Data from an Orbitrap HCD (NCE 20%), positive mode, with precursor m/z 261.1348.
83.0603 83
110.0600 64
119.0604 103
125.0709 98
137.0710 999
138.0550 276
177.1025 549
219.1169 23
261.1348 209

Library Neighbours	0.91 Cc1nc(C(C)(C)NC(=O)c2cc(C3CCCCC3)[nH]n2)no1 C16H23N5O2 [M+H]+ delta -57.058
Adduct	[M+H]+
Formula	C13H16N4O2
Rdbe	8
Smiles	Cc1cccc(C(=O)NC(C)(C)c2noc(C)n2)n1
